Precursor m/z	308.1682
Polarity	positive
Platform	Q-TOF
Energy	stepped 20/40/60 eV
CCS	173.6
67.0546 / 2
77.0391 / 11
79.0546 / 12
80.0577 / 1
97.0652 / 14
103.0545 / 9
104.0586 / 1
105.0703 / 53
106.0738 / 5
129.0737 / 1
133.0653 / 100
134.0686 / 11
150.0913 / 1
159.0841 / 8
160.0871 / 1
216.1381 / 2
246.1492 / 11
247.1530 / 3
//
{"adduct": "[M+H]+", "formula": "C17H25NO2S", "name": "N-{[4-(ethylsulfanyl)oxan-4-yl]methyl}-2,6-dimethylbenzamide", "smiles": "CCSC1(CNC(=O)c2c(C)cccc2C)CCOCC1"}
